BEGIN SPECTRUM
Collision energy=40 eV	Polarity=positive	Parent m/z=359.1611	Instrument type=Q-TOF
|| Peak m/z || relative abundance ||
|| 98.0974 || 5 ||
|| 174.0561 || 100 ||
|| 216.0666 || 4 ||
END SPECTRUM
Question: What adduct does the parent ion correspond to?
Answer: [M+H]+
Question: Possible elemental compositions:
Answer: C20H18N6O (-1.1 ppm), C19H22N2O5 (+2.7 ppm), C10H21F3N8OS (+7.6 ppm); 72 CHNOPSFCl formulas within 10 ppm
Question: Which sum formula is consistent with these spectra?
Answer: C19H22N2O5
Question: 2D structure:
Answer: c12ccc(C)cc1C(=O)N(CCC(=O)NC1(C(=O)O)CCCCC1)C2=O
